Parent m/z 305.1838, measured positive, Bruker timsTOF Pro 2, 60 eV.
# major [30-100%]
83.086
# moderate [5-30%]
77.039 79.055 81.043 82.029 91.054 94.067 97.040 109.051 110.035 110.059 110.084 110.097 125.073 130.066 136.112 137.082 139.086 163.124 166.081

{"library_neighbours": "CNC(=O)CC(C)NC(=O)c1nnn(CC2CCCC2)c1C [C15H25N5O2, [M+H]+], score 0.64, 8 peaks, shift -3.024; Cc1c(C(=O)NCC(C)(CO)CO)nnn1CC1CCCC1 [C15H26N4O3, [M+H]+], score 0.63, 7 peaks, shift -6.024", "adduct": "[M+H]+", "neutral_mass": "304.1760", "candidate_formulas": "C13H20N8O (+1.7 ppm), C13H28N4S2 (+3.2 ppm), C18H22F2N2 (+4.7 ppm); 15 CHNOPSFCl formulas within 10 ppm", "formula": "C13H20N8O", "groups": "amide", "name": "1-(cyclopentylmethyl)-5-methyl-N-[2-(2H-1,2,3,4-tetrazol-2-yl)ethyl]-1H-1,2,3-triazole-4-carboxamide", "smiles": "Cc1c(C(=O)NCCn2ncnn2)nnn1CC1CCCC1"}
